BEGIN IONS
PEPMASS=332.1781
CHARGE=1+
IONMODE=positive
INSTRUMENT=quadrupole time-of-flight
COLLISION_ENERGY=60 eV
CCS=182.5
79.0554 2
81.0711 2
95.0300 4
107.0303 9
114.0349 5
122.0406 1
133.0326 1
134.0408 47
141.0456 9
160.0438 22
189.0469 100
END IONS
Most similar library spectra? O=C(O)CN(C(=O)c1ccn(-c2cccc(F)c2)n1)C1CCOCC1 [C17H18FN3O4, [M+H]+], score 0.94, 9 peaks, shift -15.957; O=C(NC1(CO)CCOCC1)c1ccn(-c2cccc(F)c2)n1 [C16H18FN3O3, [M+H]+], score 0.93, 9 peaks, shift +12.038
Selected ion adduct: [M+H]+
Molecular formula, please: C18H22FN3O2
Product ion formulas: 189.0469 C10H6FN2O+; 160.0438 C9H5FN2+; 95.0300 C6H4F+
Which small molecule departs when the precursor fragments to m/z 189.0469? C8H17NO
SMILES: O=C(NCC1(CCO)CCCC1)c1ccn(-c2cccc(F)c2)n1
